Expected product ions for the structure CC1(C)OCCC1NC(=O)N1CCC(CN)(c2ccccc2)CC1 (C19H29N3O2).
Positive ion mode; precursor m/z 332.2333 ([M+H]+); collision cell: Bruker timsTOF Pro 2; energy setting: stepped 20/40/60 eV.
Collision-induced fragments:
m/z	Rel. Int.
73.040	3
82.065	7
91.055	15
98.097	7
105.070	6
115.055	6
117.070	8
128.062	6
129.070	21
132.081	10
142.078	4
143.085	3
145.102	10
157.102	9
174.128	51
191.155	4
217.134	37
315.207	7
332.234	100
